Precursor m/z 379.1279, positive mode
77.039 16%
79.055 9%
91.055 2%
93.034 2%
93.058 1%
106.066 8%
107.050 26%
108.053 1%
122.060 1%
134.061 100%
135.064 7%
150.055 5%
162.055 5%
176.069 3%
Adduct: [M+H]+
Formula: C19H17F3N2O3
Fragments: 176.069 C10H10NO2+, 162.055 C9H8NO2+, 150.055 C8H8NO2+
Smiles: O=C(CCN1C(=O)COc2ccccc21)N(CC(F)(F)F)c1ccccc1
Instrument: Bruker timsTOF Pro 2
Collision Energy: 60 eV
Ccs: 182.2
